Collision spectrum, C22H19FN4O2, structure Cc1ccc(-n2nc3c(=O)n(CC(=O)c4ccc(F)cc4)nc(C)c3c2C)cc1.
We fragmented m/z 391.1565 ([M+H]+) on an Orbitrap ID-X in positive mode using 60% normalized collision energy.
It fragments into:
109.0446 75
132.0806 84
171.0916 100
197.1073 54
212.1181 62
223.0866 38
240.1130 87
255.1239 70
